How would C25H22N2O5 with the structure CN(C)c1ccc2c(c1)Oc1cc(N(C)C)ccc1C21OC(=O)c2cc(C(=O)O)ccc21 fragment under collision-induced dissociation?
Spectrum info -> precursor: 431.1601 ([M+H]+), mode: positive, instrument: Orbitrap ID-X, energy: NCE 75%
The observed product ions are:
strong: m/z 415.1292
medium: m/z 387.1104; 371.1391; 399.0981
weak: m/z 431.1605; 342.1125; 388.1182; 251.1177
